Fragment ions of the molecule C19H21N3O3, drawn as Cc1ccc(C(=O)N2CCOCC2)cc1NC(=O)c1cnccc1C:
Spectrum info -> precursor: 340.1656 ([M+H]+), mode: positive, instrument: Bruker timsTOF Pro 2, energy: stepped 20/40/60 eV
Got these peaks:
strong, >30%: 120.0448	253.0980. medium, 5-30%: 92.0497	225.1028	235.0871	340.1661. weak, <5%: 198.0916	210.0836.
Collision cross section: 180.8
